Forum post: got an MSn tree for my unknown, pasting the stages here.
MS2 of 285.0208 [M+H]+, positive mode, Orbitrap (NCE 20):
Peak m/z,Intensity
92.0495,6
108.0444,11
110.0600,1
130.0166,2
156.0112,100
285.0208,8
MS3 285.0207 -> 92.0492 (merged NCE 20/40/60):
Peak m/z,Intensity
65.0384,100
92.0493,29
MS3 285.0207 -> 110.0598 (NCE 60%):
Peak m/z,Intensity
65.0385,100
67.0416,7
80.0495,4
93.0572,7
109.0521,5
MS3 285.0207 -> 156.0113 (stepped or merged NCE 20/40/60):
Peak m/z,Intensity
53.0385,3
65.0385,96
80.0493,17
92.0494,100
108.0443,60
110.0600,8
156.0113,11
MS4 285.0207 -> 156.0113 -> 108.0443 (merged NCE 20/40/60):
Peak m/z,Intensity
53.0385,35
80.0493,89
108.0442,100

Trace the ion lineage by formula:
C10H10ClN4O2S+ -(C4H4ClN3O2S)-> C6H6N+
C10H10ClN4O2S+ -(C4H4ClN3)-> C6H6NO2S+ -(OS)-> C6H6NO+
formula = C10H9ClN4O2S
smiles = Nc1ccc(S(=O)(=O)Nc2ccc(Cl)nn2)cc1
name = Sulfachloropyridazine
